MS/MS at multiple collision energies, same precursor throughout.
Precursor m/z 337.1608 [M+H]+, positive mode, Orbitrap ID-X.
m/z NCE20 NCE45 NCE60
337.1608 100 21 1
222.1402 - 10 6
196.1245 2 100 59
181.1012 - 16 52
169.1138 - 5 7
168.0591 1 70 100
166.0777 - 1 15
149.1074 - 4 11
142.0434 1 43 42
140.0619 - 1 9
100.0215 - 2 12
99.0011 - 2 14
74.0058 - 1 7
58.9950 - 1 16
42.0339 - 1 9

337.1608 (C15H22FN6S+) is most intense at low collision energy but is overtaken by 168.0591 (C7H10N3S+) at high collision energy.
Note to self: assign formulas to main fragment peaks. 196.1245 C10H15FN3+; 168.0591 C7H10N3S+; 166.0777 C8H9FN3+; 142.0434 C5H8N3S+; 99.0011 C3H3N2S+
From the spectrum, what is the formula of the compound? C15H21FN6S
Structure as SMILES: Cc1nnc(N2CCN(c3ncnc(C(C)(C)C)c3F)CC2)s1
